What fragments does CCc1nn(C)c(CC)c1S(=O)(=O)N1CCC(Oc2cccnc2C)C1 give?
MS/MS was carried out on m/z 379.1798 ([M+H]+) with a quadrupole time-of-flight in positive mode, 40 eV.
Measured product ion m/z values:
m/e,rel_int
110.060,999
201.069,580
70.065,90
137.107,55
203.067,36
109.076,33
155.065,28
153.102,24
CCS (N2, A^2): 189.4
